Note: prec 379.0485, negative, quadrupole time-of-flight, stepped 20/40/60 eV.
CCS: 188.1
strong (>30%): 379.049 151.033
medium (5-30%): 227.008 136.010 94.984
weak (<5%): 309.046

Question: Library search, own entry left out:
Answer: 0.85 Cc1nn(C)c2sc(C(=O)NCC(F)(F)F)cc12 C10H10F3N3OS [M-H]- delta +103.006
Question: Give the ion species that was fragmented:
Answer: [M-H]-
Question: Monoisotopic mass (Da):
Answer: 380.0555
Question: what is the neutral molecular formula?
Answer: C16H11F3N4O2S
Question: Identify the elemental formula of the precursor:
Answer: C16H10F3N4O2S-
Question: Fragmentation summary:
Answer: 151.033 C7H7N2S-; 136.010 C6H4N2S-
Question: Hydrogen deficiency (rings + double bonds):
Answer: 12
Question: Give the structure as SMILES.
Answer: Cc1nn(C)c2sc(C(=O)Nc3ccc4oc(C(F)(F)F)nc4c3)cc12
